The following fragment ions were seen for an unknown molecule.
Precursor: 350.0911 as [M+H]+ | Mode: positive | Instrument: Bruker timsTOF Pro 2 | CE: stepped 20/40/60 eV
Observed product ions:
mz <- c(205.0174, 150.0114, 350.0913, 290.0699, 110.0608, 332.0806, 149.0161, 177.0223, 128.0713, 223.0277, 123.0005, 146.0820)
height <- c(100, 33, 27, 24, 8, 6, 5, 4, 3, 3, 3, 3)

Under [M+H]+, neutral M equals 350.0911 - 1.0073 = 349.0838 Da.
Got 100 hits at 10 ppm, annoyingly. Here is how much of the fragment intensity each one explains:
C14H15N5O4S -1.9 ppm, 99%
C16H16ClN3O4 +2.5 ppm, 100%
C15H16N3O5P +3.1 ppm, 100%
While C16H16ClN3O4 and C15H16N3O5P explain an equal share of the peaks, the assignment goes to C16H16ClN3O4 (+2.5 ppm, RDBE 10).
Interpreting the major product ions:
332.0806 C16H15ClN3O3+, loss of water (H2O)
290.0699 C14H13ClN3O2+, loss of acetic acid (C2H4O2)
205.0174 C10H6ClN2O+, loss of C6H11NO3
177.0223 C9H6ClN2+, loss of C7H11NO4
128.0713 C6H10NO2+, loss of C10H7ClN2O2
110.0608 C6H8NO+, loss of C10H9ClN2O3
Fragment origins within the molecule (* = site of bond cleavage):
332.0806 *C(=O)CC1CN(C(=O)c2cc(-c3ccc(Cl)cc3)n[nH]2)CCO1
290.0699 *C1CN(C(=O)c2cc(-c3ccc(Cl)cc3)n[nH]2)CCO1
205.0174 *C(=O)c1cc(-c2ccc(Cl)cc2)n[nH]1
177.0223 *c1cc(-c2ccc(Cl)cc2)n[nH]1
Identified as 2-{4-[3-(4-chlorophenyl)-1H-pyrazole-5-carbonyl]morpholin-2-yl}acetic acid (C16H16ClN3O4); SMILES: O=C(O)CC1CN(C(=O)c2cc(-c3ccc(Cl)cc3)n[nH]2)CCO1
